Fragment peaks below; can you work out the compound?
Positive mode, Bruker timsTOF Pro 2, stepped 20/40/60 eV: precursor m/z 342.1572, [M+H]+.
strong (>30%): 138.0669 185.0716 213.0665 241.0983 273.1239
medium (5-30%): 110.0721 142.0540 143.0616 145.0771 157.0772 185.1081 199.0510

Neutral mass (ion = [M+H]+): 342.1572 - 1.0073 = 341.1499 Da.
Searched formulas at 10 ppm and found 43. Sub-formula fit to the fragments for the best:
C17H19N5O3 +3.3 ppm, 100%
C13H23F3N3O2P +5.6 ppm, 89%
C11H20N9O2P +6.3 ppm, 100%
Candidate C17H19N5O3 preferred (+3.3 ppm, RDBE 11); candidates such as C11H20N9O2P achieve the same coverage only with more heteroatom kinds.
Taking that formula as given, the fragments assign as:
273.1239 C15H17N2O3+, loss of C2H3N3
241.0983 C14H13N2O2+, loss of C3H7N3O
213.0665 C12H9N2O2+, loss of C5H11N3O
199.0510 C11H7N2O2+, loss of C6H13N3O
185.0716 C11H9N2O+, loss of C6H11N3O2
143.0616 C9H7N2+, loss of C8H13N3O3
138.0669 C6H8N3O+, loss of C11H12N2O2
Pretty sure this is methyl 1-methyl-3-[4-(1H-1,2,4-triazol-1-yl)butanamido]-1H-indole-2-carboxylate, C17H19N5O3, SMILES COC(=O)c1c(NC(=O)CCCn2cncn2)c2ccccc2n1C.
